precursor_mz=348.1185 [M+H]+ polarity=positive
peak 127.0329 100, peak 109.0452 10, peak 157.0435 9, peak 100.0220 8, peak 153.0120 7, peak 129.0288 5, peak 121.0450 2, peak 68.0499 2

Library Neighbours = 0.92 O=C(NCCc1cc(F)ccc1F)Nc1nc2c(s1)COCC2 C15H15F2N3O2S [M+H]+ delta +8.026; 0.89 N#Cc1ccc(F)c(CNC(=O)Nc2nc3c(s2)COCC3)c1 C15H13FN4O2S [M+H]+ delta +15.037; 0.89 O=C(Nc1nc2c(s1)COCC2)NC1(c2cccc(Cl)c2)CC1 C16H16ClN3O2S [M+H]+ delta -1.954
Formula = C17H18FN3O2S
Groups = urea; benzene ring; thiazole; aryl fluoride
Smiles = O=C(NCC1(c2cccc(F)c2)CC1)Nc1nc2c(s1)COCC2
Instrument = Bruker timsTOF Pro 2
Collision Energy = 60 eV
Ccs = 178.8
